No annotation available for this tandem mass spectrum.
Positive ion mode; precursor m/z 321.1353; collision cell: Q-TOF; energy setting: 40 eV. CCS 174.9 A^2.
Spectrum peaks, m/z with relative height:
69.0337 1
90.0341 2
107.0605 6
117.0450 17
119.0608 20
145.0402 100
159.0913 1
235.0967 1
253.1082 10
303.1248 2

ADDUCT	[M+H]+
NEUTRAL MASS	320.1273
PRECURSOR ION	C18H17N4O2+
FRAGMENTS	145.0402 C8H5N2O+; 119.0608 C7H7N2+; 117.0450 C7H5N2+
FORMULA	C18H16N4O2
RDBE	13
GROUPS	amide; benzene ring; imidazole
SMILES	O=C(Nc1ccc(NC(=O)C2CC2)cc1)c1ccc2[nH]cnc2c1
